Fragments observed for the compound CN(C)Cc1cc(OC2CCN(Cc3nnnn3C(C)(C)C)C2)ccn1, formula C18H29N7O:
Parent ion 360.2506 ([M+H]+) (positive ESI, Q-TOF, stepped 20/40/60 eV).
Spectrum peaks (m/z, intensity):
strong (>30%): 152.0937
medium (5-30%): 70.0659 82.0658 124.0875 208.1562 360.2515
